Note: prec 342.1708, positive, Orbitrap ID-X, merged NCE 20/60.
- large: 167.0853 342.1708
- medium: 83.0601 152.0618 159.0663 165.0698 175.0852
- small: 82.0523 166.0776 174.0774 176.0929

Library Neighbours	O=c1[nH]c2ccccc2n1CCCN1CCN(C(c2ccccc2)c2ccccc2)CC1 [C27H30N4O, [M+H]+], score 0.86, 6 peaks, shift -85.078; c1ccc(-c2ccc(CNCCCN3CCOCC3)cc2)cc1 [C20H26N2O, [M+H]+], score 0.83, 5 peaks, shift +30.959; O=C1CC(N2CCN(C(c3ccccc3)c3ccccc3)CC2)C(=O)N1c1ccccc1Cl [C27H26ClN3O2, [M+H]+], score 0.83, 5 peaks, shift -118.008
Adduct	[M+H]+
Formula	C21H19N5
Fragments	175.0852 C8H9N5+; 167.0853 C13H11+; 165.0698 C13H9+; 159.0663 C8H7N4+; 83.0601 C4H7N2+
Groups	benzene ring, imidazole, pyrimidine
Smiles	Cc1nccn1-c1cc(NC(c2ccccc2)c2ccccc2)ncn1
